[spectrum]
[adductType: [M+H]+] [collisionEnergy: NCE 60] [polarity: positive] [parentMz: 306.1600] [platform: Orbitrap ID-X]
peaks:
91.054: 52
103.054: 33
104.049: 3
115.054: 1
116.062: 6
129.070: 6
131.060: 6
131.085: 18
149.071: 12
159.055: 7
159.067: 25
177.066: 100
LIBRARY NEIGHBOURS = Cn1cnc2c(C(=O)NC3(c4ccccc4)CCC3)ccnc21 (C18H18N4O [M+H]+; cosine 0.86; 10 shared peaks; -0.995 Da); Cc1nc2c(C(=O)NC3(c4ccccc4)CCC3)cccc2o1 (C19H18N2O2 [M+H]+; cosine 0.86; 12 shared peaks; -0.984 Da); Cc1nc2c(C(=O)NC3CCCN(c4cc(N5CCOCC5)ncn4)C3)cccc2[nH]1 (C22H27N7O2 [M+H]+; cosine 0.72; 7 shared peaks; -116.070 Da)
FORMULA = C19H19N3O
FRAGMENTS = 131.085 C10H11+; 103.054 C8H7+; 91.054 C7H7+
SMILES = c12cccc(C(=O)NC3(c4ccccc4)CCC3)c1nc(C)[nH]2
